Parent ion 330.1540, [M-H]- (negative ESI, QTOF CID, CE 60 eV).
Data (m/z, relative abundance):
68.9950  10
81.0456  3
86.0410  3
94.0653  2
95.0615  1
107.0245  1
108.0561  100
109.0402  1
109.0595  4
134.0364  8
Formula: C14H20F3N5O
Smiles: Cc1nnccc1NC(=O)N1CC(C)N(CC(F)(F)F)C(C)C1
